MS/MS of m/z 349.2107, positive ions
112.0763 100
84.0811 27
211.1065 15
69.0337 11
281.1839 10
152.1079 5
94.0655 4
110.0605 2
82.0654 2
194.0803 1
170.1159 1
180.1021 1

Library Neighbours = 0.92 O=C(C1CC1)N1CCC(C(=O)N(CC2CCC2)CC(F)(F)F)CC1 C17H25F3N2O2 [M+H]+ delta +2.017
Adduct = [M+H]+
Neutral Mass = 348.2025
Formula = C17H27F3N2O2
Precursor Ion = C17H28F3N2O2+
Fragments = 281.1839 C13H24F3N2O+, 211.1065 C8H14F3N2O+, 112.0763 C6H10NO+, 84.0811 C5H10N+, 69.0337 C4H5O+
Diagnostic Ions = 84.0811 = tetrahydropyridinium (piperidine type)
Groups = amide; piperidine; trifluoromethyl
Smiles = CC(C)C(C)N(CC(F)(F)F)C(=O)C1CCN(C(=O)C2CC2)CC1
Instrument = Bruker timsTOF Pro 2
Collision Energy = 40 eV
Ccs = 174.9
